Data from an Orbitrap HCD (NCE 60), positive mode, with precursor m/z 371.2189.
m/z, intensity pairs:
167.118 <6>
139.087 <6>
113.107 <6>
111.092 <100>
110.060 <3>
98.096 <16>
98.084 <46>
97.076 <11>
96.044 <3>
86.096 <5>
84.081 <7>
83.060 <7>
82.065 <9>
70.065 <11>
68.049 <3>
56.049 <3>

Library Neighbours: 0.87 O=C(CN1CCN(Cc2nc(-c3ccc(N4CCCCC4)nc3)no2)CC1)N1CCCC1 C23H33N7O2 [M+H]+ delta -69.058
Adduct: [M+H]+
Candidate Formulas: C19H26N6O2 (-0.3 ppm), C19H34N2OS2 (+1.0 ppm), C16H35FN2O2S2 (-2.1 ppm), C17H31N4O3P (-4.7 ppm); 24 CHNOPSFCl formulas within 5 ppm
Formula: C19H26N6O2
Smiles: O=C(CN1CCN(Cc2nc(-c3ccccn3)no2)CC1)N1CCCCC1
